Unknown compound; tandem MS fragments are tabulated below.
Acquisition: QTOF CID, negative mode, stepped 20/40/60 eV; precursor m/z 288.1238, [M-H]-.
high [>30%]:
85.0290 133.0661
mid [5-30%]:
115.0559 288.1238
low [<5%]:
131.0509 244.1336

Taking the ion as [M-H]-, the neutral mass is 288.1238 + 1.0073 = 289.1311 Da.
Mass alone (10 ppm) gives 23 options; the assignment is C16H19NO4, error -1.1 ppm, RDBE 8.
What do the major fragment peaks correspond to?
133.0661 C9H9O-, loss of C7H9NO3
131.0509 C9H7O-, loss of C7H11NO3
115.0559 C9H7-, loss of C7H11NO4
85.0290 C4H5O2-, loss of C12H13NO2
Matched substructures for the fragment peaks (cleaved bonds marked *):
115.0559 *CC(*)c1ccccc1C
85.0290 *C1(C(=O)O)CC1
Formula C16H19NO4 - structure c1(C2CN(C(=O)C3(C(=O)O)CC3)CCO2)ccccc1C.
